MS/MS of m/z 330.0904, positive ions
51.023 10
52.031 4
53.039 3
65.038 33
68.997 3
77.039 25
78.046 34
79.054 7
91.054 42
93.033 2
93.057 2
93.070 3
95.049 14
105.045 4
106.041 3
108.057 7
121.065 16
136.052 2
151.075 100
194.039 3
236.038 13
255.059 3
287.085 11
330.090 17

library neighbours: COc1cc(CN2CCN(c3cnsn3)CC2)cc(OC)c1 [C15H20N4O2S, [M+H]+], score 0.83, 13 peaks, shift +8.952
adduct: [M+H]+
candidate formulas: C14H17FNO5P (+0.9 ppm), C16H15N3O3S (-0.9 ppm), C10H14F3N3O6 (-1.1 ppm), C17H8FN7 (+1.8 ppm), C9H17F5NO4P (+4.8 ppm); 37 CHNOPSFCl formulas within 5 ppm
formula: C16H15N3O3S
smiles: COc1cc(CSc2nc(=O)n3ccccc3n2)cc(OC)c1
instrument: Orbitrap ID-X, MSn scans merged into one pseudo-MS2
collision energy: merged NCE 20/30/40/60
